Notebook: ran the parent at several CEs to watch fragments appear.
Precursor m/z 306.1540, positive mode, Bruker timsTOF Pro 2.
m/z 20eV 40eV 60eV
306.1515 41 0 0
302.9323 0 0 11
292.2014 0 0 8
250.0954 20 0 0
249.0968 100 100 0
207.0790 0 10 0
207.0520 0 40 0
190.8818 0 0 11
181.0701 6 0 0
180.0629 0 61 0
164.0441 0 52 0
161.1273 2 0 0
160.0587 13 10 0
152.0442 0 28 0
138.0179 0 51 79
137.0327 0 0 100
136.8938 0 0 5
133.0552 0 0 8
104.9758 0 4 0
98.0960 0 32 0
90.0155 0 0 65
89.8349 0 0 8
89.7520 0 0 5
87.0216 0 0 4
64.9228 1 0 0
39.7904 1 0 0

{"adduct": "[M+H]+", "fragments": "249.0968 C9H12F3N4O+, 180.0629 C7H9F3NO+, 164.0441 C5H5F3N3+, 160.0587 C7H8F2NO+, 152.0442 C4H5F3N3+, 138.0179 C4H3F3NO+, 98.0960 C6H12N+, 90.0155 C3H2F2N+", "formula": "C12H18F3N5O", "smiles": "CCC1NCCC1C(=O)NCC(n1cncn1)C(F)(F)F"}
